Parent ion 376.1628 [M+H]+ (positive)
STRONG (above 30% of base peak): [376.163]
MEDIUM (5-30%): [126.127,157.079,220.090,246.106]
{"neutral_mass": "375.1551", "candidate_formulas": "C13H28F2N3O3PS (-0.5 ppm), C18H25N5S2 (+1.0 ppm), C17H21N5O5 (+3.3 ppm), C15H23F2N5O2S (+3.9 ppm); 38 CHNOPSFCl formulas within 5 ppm", "formula": "C18H25N5S2", "fragments": "246.106 C13H16N3S+, 220.090 C11H14N3S+, 157.079 C7H13N2S+", "class": "Diazinanes / Piperazines", "smiles": "CCCc1cc2c(N3CCN(C4=NCC(C)(C)S4)CC3)ncnc2s1", "name": "MI 2", "instrument": "Orbitrap ID-X", "collision_energy": "20% (normalized)"}
